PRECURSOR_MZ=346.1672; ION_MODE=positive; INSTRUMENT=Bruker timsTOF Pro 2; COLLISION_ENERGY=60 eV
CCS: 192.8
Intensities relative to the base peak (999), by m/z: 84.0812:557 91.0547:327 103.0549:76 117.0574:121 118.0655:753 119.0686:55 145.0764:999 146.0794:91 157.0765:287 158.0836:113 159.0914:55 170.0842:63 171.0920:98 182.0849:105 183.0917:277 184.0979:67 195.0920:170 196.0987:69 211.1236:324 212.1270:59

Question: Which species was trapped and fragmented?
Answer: [M+H]+
Question: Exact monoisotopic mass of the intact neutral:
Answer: 345.1590
Question: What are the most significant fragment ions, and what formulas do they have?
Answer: 145.0764 C9H9N2+; 118.0655 C8H8N+; 84.0812 C5H10N+
Question: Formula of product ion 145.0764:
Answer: C9H9N2+
Question: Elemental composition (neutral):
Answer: C20H19N5O
Question: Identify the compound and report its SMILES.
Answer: N#Cc1c[nH]c(C(=O)N2CCCCC2c2nc(-c3ccccc3)c[nH]2)c1
